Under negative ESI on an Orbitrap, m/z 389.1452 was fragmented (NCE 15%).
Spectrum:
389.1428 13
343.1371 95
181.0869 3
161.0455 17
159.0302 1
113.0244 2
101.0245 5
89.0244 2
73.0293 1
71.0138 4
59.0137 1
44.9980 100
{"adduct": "[M+HCOO]-", "formula": "C16H24O8", "smiles": "COc1ccc(C(O)C(C)OC2OC(CO)C(O)C(O)C2O)cc1", "name": "(-)-erythro-Anethole glycol 2-glucoside"}
